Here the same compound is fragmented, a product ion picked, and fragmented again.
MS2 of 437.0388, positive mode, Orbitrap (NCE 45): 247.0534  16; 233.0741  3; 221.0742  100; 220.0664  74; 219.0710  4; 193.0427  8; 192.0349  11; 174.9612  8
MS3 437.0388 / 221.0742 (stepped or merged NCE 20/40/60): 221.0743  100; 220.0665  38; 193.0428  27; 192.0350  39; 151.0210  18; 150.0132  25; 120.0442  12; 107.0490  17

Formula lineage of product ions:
C19H18ClN2O4S2+, minus C8H5ClO3S gives C11H13N2OS+
Q: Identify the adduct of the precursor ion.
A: [M+H]+
Q: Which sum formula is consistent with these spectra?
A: C19H17ClN2O4S2
Q: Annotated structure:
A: CCOc1ccc(-c2csc(NC(=O)CS(=O)(=O)c3ccc(Cl)cc3)n2)cc1
